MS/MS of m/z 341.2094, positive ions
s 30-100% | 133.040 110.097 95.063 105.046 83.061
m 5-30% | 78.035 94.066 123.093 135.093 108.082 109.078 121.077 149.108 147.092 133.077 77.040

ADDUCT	[M+H]+
NEUTRAL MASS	340.2012
FORMULA	C18H24N6O
FRAGMENTS	133.040 C7H5N2O+; 110.097 C7H12N+; 105.046 C6H5N2+; 83.061 C4H7N2+; 78.035 C5H4N+
SMILES	N#Cc1cc(C(=O)NCC2CCCN(C)C2c2cncn2C)n(C)c1
INSTRUMENT	Bruker timsTOF Pro 2
COLLISION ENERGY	60 eV
CCS	191.1
